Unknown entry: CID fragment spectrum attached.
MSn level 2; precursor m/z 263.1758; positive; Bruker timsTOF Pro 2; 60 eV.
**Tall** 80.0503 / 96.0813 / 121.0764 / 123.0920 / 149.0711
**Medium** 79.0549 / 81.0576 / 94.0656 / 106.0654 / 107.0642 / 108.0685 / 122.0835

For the [M+H]+ case the neutral comes to 263.1758 - 1.0073 = 262.1685 Da.
Within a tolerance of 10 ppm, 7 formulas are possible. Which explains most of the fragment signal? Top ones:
C8H22N8S -1.1 ppm, 42%
C15H22N2O2 +1.5 ppm, 80%
C10H23ClN6 +4.8 ppm, 13%
C8H19FN8O +7.4 ppm, 44%
Fragment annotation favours C15H22N2O2, with a +1.5 ppm error and RDBE of 6.
Main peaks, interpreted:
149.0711 C8H9N2O+, loss of C7H14O
123.0920 C7H11N2+, loss of C8H12O2
121.0764 C7H9N2+, loss of C8H14O2
106.0654 C7H8N+, loss of C8H15NO2
96.0813 C6H10N+, loss of C9H13NO2
94.0656 C6H8N+, loss of C9H15NO2
80.0503 C5H6N+, loss of C10H17NO2
Annotation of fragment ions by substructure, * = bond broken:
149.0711 *C(=O)Nc1ccc(C)nc1C
123.0920 *Nc1ccc(C)nc1C
121.0764 *Nc1ccc(C)nc1C
106.0654 *c1ccc(C)nc1C
Identity: N-(2,6-dimethylpyridin-3-yl)-2-ethyloxane-3-carboxamide, C15H22N2O2, structure c1cc(C)nc(C)c1NC(=O)C1CCCOC1CC.
